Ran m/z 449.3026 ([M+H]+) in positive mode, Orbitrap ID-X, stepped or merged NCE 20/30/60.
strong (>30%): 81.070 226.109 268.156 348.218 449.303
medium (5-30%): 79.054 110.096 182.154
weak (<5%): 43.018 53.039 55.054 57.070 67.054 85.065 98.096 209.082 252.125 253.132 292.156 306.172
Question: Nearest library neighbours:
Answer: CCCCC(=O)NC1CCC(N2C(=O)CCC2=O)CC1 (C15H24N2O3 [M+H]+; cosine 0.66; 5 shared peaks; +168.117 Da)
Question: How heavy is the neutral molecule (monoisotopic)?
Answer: 448.2951
Question: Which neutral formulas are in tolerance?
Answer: C26H36N6O (+0.6 ppm), C24H41N4O2P (-3.1 ppm), C21H36F4N6 (+3.5 ppm); 29 CHNOPSFCl formulas within 5 ppm
Question: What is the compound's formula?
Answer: C26H36N6O
Question: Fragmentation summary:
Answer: 348.218 C21H26N5+; 268.156 C15H18N5+; 226.109 C12H12N5+; 182.154 C11H20NO+; 110.096 C7H12N+; 81.070 C6H9+; 79.054 C6H7+; 67.054 C5H7+
Question: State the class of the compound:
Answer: Organoheterocyclic compounds > Benzopyrazoles > Indazoles
Question: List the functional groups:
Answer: secondary amine, benzene ring, pyrazole, pyrimidine
Question: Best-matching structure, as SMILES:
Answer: CC(C)c1c2cc(-c3ccnc(NC4CCC(NC5CCOCC5)CC4)n3)ccc2nn1C
